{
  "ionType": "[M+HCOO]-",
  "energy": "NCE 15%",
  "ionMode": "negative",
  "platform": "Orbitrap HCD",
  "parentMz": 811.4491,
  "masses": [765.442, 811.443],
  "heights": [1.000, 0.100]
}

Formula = C41H66O13
Fragments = 765.442 C41H65O13-
Neutral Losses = CH2O2 (formic acid from the adduct) to 765.442
Class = Lipids and lipid-like molecules / Prenol lipids
Np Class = Terpenoids; Triterpenoids; Ursane and Taraxastane triterpenoids
Smiles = CC1CCC2(C(=O)O)CCC3(C)C(=CCC4C5(C)CCC(OC6OCC(O)C(O)C6OC6OC(CO)C(O)C(O)C6O)C(C)(C)C5CCC43C)C2C1(C)O
Name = Ilexoside D
Main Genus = Ilex
